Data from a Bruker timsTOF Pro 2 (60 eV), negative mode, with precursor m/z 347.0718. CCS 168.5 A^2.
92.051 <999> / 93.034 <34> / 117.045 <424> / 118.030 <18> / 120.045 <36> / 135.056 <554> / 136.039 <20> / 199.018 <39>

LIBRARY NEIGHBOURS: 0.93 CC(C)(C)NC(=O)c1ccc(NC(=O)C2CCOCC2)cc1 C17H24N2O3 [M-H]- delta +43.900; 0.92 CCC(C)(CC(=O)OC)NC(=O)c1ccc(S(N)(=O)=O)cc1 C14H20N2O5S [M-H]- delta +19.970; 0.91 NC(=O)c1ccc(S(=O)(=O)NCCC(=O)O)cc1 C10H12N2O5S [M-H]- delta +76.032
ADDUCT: [M-H]-
FORMULA: C16H16N2O5S
PRECURSOR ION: C16H15N2O5S-
FRAGMENTS: 199.018 C7H7N2O3S-, 120.045 C7H6NO-, 92.051 C6H6N-
RDBE: 10
SMILES: NC(=O)c1ccc(S(=O)(=O)NCc2ccccc2CC(=O)O)cc1
